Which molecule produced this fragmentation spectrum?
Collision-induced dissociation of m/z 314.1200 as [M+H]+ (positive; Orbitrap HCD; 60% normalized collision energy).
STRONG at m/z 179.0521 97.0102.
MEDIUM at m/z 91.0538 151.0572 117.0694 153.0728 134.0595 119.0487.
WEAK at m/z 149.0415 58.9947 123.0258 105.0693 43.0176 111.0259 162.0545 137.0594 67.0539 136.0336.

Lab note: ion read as [M+H]+, so M = 314.1200 - 1.0073 = 313.1127 Da.
Formula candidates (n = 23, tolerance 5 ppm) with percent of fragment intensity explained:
C13H20ClN5S -0.2 ppm, 92%
C8H17F2N7O2S -1.7 ppm, 95%
C11H16FN7OS +2.0 ppm, 98%
C18H19NO2S -3.0 ppm, 100%
C9H21FN5O2PS -3.3 ppm, 90%
Formula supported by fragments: C18H19NO2S, -3.0 ppm, RDBE 10.
Diagnostic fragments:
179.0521 C10H11OS+, loss of C8H9NO
153.0728 C9H13S+, loss of C9H7NO2
151.0572 C9H11S+, loss of C9H9NO2
97.0102 C5H5S+, loss of C13H15NO2
91.0538 C7H7+, loss of C11H13NO2S
Result: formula C18H19NO2S, SMILES CC(=O)c1cccc(NC(=O)c2csc3c2CCC(C)C3)c1
